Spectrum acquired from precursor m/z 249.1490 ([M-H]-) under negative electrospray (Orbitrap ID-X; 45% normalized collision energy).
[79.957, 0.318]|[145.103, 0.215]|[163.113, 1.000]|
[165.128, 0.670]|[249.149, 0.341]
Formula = C15H22O3
Rdbe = 5
Np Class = Terpenoids > Sesquiterpenoids
Groups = carboxylic acid, alcohol
Smiles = CC(=CC1CCC(C)C2C1=C(C)CC2O)C(=O)O
Name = Hydroxyvalerenic Acid
Reported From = Valeriana officinalis
